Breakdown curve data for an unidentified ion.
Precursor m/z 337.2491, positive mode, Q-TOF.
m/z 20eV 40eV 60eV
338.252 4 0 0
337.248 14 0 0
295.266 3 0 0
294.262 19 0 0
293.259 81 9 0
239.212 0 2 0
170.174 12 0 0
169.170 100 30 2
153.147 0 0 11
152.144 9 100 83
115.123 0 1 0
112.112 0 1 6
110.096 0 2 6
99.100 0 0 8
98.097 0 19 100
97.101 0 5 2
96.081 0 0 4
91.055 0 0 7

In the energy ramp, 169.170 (C10H21N2+) starts as the base peak and 98.097 (C6H12N+) ends as it.
ADDUCT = [M+H]+
FORMULA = C19H32N2O3
SMILES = O=C(O)C1(C(=O)NCC2CCN(CC3CC3)CC2)CCCCCC1
